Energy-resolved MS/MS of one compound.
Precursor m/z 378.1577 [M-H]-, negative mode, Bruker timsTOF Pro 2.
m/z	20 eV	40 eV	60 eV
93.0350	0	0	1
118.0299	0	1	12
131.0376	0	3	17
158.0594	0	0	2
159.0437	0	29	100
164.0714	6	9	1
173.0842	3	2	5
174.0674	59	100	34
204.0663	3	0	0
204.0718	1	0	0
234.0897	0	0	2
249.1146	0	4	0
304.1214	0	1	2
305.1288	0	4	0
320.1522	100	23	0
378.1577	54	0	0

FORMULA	C20H21N5O3
SMILES	CCNC(=O)c1cccc(NC(=O)COc2ccc(-c3ncnn3C)cc2)c1
NAME	N-ethyl-3-{2-[4-(1-methyl-1H-1,2,4-triazol-5-yl)phenoxy]acetamido}benzamide
